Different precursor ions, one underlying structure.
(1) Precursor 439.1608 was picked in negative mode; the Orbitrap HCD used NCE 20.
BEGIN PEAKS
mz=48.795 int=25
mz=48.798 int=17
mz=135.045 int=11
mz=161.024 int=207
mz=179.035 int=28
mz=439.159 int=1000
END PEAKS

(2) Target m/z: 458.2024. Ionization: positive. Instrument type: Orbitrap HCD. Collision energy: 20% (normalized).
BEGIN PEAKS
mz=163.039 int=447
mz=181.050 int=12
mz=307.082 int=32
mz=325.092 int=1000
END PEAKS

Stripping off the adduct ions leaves 440.1681 from 439.1608 as [M-H]-; 440.1686 from 458.2024 as [M+NH4]+.
formula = C21H28O10
fragments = from the [M+NH4]+ precursor, 325.092 C15H17O8+, 307.082 C15H15O7+, 163.039 C9H7O3+
np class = Shikimates and Phenylpropanoids; Phenylpropanoids (C6-C3)
name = Grandidentoside
smiles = O=C(C=Cc1ccc(O)c(O)c1)OC1C(OC2CCCCC2O)OC(CO)C(O)C1O
